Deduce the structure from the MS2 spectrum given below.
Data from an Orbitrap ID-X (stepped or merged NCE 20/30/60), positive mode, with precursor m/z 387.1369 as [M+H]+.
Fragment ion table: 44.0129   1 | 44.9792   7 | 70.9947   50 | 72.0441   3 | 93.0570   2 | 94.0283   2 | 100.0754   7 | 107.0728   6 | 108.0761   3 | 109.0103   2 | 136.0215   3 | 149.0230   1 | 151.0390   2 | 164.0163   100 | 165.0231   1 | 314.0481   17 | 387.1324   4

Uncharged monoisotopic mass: 386.1300. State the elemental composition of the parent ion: C20H23N2O4S+. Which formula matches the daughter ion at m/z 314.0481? C16H12NO4S+. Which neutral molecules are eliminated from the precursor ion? C4H11N (diethylamine) to 314.0481. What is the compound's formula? C20H22N2O4S. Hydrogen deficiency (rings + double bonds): 11. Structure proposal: CCN(CC)C(=O)c1ccc(OCc2csc(-c3ccco3)n2)c(OC)c1.
